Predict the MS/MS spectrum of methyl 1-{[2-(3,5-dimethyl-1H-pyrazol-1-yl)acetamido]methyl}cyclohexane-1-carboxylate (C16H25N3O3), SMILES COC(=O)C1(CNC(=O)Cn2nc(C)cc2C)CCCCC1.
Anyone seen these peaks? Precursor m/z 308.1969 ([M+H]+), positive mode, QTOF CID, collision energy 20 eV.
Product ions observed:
over 30%:
248.1765 [C14H22N3O+],276.1714 [C15H22N3O2+],308.1976 [C16H26N3O3+]
5 to 30%:
154.0982 [C7H12N3O+],166.0984 [C8H12N3O+]
up to 5%:
109.0766 [C6H9N2+]
Ion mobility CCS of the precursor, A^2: 175.5
